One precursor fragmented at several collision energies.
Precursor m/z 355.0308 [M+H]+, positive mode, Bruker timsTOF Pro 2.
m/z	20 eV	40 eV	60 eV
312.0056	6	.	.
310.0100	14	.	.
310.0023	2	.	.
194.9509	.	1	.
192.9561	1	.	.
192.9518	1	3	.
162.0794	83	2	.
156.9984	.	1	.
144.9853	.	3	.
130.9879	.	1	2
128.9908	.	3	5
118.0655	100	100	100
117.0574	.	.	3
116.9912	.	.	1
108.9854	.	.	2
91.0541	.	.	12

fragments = 310.0100 C14H10ClFNO2S+, 118.0655 C8H8N+, 91.0541 C7H7+
formula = C15H12ClFN2O3S
smiles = NC(=O)C1Cc2ccccc2N1S(=O)(=O)c1ccc(F)cc1Cl
